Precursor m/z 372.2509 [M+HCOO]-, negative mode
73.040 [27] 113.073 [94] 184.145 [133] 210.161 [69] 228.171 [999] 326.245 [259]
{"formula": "C17H33N3O3", "rdbe": "3", "smiles": "CC1CN(C(C)CNC(=O)CNC(=O)CC(C)(C)C)CC(C)O1", "instrument": "Bruker timsTOF Pro 2", "collision_energy": "40 eV", "ccs": "194.1"}
